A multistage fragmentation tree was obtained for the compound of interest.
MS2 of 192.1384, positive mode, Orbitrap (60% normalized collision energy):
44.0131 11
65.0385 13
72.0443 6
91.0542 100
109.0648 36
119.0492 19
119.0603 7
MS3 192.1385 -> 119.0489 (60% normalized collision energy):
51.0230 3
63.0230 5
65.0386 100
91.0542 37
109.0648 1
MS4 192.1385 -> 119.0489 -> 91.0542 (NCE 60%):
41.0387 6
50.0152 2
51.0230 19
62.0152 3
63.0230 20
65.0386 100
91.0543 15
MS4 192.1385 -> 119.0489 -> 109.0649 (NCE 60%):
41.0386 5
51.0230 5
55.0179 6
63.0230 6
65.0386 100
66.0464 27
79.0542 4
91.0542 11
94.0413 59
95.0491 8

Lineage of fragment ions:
C12H18NO+ -(C4H11N)-> C8H7O+ -(CO)-> C7H7+
Which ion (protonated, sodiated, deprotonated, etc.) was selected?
[M+H]+
Provide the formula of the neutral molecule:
C12H17NO
How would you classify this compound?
Benzene and substituted derivatives / Toluenes
Q: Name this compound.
Diethyltoluamide
Connectivity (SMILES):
CCN(CC)C(=O)c1cccc(C)c1
